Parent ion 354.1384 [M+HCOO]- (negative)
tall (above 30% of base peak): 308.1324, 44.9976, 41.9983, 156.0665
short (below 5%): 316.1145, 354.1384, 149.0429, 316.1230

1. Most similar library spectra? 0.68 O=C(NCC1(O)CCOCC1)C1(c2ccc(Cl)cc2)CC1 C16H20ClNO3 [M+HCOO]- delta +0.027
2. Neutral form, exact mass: 309.1399
3. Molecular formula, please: C16H23NO3S
4. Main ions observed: 308.1324 C16H22NO3S-, 156.0665 C7H10NO3-, 41.9983 CNO-
5. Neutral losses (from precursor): CH2O2 (formic acid from the adduct) to 308.1324
6. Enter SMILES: O=C(NCC1(O)CCOCC1)C1(c2cccs2)CCCC1
7. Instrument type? Orbitrap ID-X, MSn scans merged into one pseudo-MS2
8. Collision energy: merged NCE 15/20/40/60
